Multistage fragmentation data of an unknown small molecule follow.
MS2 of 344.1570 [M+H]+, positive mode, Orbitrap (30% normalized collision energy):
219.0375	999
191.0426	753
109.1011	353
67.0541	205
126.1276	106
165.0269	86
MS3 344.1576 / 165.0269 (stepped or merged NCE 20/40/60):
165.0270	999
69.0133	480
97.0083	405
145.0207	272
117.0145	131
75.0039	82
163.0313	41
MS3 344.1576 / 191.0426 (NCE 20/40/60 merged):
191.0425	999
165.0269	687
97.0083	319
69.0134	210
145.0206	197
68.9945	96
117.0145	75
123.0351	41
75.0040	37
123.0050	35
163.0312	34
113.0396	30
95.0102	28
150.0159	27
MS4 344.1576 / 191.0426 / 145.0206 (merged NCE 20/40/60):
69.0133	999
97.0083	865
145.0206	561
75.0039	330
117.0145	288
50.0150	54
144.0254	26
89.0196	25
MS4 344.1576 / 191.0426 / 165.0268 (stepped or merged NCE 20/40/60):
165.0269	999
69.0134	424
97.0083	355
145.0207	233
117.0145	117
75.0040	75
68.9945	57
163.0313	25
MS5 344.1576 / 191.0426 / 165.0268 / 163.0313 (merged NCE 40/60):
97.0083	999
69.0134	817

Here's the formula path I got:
C16H21F3N3O2+, minus C11H17NO gives C5H4F3N2O+
C16H21F3N3O2+, minus C9H15NO gives C7H6F3N2O+, minus C2H3F gives C5H3F2N2O+
C16H21F3N3O2+, minus C9H15NO gives C7H6F3N2O+, minus C2H2 gives C5H4F3N2O+
Formula	C16H20F3N3O2
Smiles	C(C)(C(=O)NCCC1=CCCCC1)n1nc(C(F)(F)F)ccc1=O
